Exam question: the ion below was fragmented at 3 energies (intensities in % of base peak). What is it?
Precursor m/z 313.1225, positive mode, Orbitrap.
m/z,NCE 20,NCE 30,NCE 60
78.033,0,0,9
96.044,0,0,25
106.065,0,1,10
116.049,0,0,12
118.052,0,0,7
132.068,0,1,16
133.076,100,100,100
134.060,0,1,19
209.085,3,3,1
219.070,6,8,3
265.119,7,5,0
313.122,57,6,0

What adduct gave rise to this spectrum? [M+H]+. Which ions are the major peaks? 133.076 C8H9N2+; 132.068 C8H8N2+; 116.049 C8H6N+; 106.065 C7H8N+. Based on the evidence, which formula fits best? C15H16N6S. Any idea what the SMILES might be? CSc1ncc(C#N)c(N(C)C2CN(c3ccccn3)C2)n1. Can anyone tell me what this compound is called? 4-{methyl[1-(pyridin-2-yl)azetidin-3-yl]amino}-2-(methylsulfanyl)pyrimidine-5-carbonitrile.
